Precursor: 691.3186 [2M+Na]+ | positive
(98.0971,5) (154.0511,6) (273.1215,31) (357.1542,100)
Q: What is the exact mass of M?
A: 334.1641
Q: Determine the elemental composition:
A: C16H22N4O4
Q: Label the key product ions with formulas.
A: 273.1215 C13H18N2NaO3+, 154.0511 C7H8NO3+, 98.0971 C6H12N+
Q: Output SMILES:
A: Cc1nc(C2(NC(=O)CCN3C(=O)CCC3=O)CCCCC2)no1
Q: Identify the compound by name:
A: 3-(2,5-dioxopyrrolidin-1-yl)-N-[1-(5-methyl-1,2,4-oxadiazol-3-yl)cyclohexyl]propanamide
Q: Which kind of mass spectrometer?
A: Bruker timsTOF Pro 2
Q: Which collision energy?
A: 60 eV
Q: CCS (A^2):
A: 252.2
